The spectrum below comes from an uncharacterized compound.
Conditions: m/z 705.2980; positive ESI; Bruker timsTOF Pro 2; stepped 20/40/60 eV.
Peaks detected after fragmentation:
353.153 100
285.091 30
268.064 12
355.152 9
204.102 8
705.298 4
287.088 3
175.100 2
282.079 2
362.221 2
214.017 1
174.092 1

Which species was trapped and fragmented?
[2M+H]+
Assignment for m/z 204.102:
C12H14NO2+
Composition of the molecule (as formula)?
C17H24N2O4S
Which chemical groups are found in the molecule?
amide, methoxy, sulfonamide, benzene ring, pyrrolidine
Structure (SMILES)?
COc1ccc(C(=O)N2CCCC2)cc1S(=O)(=O)NC1CCCC1
